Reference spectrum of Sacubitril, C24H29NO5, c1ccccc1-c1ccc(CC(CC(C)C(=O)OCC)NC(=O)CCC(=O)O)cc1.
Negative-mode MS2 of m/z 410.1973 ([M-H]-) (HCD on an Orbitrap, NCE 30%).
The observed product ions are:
+ 0-5%:
55.018 [C3H3O-] / 96.045 [C5H6NO-] / 116.035 [C4H6NO3-] / 264.138 [C18H18NO-] / 302.154 [C21H20NO-] / 392.185 [C24H26NO4-]
+++ 30-100%:
98.024 [C4H4NO2-] / 99.008 [C4H3O3-] / 167.086 [C13H11-]
